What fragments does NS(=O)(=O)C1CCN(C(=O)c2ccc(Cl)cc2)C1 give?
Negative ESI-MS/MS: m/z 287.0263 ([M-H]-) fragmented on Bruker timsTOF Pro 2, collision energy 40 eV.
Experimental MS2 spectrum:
[61.9705,24](NOS-)  [63.9625,13](O2S-)  [78.9733,6](HNO2S-)  [79.9815,100](H2NO2S-)
